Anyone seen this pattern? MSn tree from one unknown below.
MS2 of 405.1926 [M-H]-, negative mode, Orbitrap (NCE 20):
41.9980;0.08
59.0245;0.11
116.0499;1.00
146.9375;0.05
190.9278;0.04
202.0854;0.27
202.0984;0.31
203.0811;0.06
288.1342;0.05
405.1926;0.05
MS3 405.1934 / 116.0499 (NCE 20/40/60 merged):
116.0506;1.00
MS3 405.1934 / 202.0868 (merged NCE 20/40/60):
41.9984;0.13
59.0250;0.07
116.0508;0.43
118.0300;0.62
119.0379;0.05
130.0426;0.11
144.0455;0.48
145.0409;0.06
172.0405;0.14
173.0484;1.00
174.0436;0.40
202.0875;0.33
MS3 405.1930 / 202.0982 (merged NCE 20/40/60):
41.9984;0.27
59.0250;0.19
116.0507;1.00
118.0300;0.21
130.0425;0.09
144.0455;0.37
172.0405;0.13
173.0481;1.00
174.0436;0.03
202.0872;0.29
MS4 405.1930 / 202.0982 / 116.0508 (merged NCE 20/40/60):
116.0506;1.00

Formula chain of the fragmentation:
C23H25N4O3-, minus C15H19N3O3 gives C8H6N-
C23H25N4O3-, minus C11H13N3O gives C12H12NO2-
C23H25N4O3-, minus C12H13NO2 gives C11H12N3O-, minus C3H6N2O gives C8H6N-
- Molecular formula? C23H26N4O3
- Enter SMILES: C(=O)(NCCn1ccc2ccccc21)NC1CC(=O)N(c2ccc(OCC)cc2)C1
